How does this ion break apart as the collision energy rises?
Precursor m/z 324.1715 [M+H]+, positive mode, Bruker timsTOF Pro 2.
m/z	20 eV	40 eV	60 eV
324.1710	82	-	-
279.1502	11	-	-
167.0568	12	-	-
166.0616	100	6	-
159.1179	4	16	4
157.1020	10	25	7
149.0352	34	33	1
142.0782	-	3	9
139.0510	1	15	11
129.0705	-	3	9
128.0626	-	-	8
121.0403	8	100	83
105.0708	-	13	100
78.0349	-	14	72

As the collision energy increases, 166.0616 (C7H8N3O2+) gives way to 105.0708 (C8H9+) as the dominant ion.
Molecular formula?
C19H21N3O2
Connectivity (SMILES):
Cc1cccc(C2(NC(=O)c3ccc(C(N)=O)nc3)CCCC2)c1
